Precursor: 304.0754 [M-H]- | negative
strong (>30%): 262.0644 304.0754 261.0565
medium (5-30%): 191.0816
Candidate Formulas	C9H22Cl2N3O2P (0.0 ppm), C8H18Cl2FN5O2 (+1.7 ppm), C14H15N3O3S (-2.4 ppm), C16H16ClNO3 (+2.6 ppm); 26 CHNOPSFCl formulas within 5 ppm
Formula	C14H15N3O3S
Precursor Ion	C14H14N3O3S-
Rdbe	9
Groups	amide, thioether, morpholine, furan
Smiles	O=C(CSc1ccc(-c2ccco2)nn1)N1CCOCC1
Instrument	Orbitrap ID-X
Collision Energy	NCE 30%
